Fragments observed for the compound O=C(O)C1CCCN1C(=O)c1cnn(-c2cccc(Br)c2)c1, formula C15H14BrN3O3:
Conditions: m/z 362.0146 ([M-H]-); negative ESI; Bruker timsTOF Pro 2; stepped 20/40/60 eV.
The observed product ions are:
* 362.0145 -> 1.00 = C15H13BrN3O3-
* 291.0134 -> 0.88 = C13H12BrN2O-
* 78.9182 -> 0.51 = Br-
* 318.0244 -> 0.45 = C14H13BrN3O-
* 220.9713 -> 0.40 = C9H6BrN2-
* 344.0046 -> 0.13 = C15H11BrN3O2-
* 114.0570 -> 0.07 = C5H8NO2-
* 267.0135 -> 0.07
* 246.9506 -> 0.04 = C10H4BrN2O-
* 221.9550 -> 0.03
Ion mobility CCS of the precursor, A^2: 178.4
